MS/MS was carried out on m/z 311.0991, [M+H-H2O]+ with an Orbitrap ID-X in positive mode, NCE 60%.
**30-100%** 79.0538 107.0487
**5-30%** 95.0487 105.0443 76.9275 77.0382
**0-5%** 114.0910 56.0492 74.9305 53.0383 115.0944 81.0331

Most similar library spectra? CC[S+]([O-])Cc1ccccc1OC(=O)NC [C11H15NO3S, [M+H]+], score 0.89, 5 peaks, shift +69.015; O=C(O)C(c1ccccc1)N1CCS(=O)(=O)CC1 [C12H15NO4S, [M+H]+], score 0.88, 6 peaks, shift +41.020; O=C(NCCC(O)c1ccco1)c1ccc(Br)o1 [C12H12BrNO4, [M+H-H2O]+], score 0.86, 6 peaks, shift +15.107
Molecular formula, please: C15H15F3N2O3
Major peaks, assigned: 114.0910 C6H12NO+; 107.0487 C7H7O+; 105.0443 C6H5N2+; 95.0487 C6H7O+; 79.0538 C6H7+; 77.0382 C6H5+; 56.0492 C3H6N+
Q: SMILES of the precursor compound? O=C(NCCC(O)c1ccco1)Nc1ccc(C(F)(F)F)cc1
